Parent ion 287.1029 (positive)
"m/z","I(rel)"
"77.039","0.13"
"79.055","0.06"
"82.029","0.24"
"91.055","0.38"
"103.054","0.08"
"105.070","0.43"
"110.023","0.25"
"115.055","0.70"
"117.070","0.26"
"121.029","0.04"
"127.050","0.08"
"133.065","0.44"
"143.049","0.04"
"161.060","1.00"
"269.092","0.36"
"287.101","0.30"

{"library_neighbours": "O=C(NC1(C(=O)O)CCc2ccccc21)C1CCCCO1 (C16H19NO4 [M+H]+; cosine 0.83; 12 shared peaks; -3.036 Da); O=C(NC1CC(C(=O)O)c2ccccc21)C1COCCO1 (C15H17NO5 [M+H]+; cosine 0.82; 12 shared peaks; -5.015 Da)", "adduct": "[M+H-CH3OH]+", "neutral_mass": "318.1216", "candidate_formulas": "C16H18N2O5 (+0.8 ppm), C14H20F2N2O2S (+1.5 ppm), C11H19ClF4N4 (-5.0 ppm); 58 CHNOPSFCl formulas within 10 ppm", "formula": "C16H18N2O5", "diagnostic_ions": "77.039 = phenyl", "smiles": "COC(=O)C(C)(COc1ccccc1)NC(=O)c1cc(C)no1", "instrument": "Bruker timsTOF Pro 2", "collision_energy": "stepped 20/40/60 eV", "ccs": "162.0"}
